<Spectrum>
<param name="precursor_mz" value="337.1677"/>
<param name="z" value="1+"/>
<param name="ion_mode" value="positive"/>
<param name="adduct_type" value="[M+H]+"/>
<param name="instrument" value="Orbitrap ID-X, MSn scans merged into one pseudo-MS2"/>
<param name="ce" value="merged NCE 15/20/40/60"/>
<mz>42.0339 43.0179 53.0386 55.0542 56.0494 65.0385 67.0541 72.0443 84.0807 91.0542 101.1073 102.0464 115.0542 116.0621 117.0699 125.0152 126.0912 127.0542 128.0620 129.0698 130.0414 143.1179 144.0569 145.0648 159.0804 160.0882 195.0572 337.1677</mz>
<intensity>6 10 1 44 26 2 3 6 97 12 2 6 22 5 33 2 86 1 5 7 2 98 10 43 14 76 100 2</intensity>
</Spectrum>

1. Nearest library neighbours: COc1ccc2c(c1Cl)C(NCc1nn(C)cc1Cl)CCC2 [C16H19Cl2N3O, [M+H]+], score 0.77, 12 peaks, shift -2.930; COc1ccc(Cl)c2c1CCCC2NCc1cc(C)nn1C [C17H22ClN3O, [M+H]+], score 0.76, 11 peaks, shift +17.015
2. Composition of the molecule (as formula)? C18H25ClN2O2
3. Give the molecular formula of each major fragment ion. 195.0572 C11H12ClO+; 143.1179 C7H15N2O+; 126.0912 C7H12NO+; 84.0807 C5H10N+; 55.0542 C4H7+
4. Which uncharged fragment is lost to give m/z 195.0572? C7H14N2O
5. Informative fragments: 91.0542 = benzyl/tropylium, 84.0807 = tetrahydropyridinium (piperidine type)
6. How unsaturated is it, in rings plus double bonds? 7
7. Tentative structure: COc1ccc2c(c1Cl)C(NC1CCN(C(C)=O)CC1)CCC2
